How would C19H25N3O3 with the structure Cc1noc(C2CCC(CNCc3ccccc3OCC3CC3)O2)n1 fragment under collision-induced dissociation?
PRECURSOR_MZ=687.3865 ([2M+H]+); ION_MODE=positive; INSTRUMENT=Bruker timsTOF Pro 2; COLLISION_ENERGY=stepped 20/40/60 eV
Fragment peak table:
344.1976 = 100 = C19H26N3O3+, 161.0956 = 35 = C11H13O+, 119.0499 = 12 = C8H7O+, 133.0660 = 8 = C9H9O+, 238.1545 = 3,
107.0503 = 2 = C7H7O+
